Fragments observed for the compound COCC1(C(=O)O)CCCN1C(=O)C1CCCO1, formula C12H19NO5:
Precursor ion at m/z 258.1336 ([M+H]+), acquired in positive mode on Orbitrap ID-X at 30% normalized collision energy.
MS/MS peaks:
strong (>30%): 71.0491 114.0913 128.0706 160.0969 226.1078
medium (5-30%): 156.0655 212.1285
weak (<5%): 100.0756
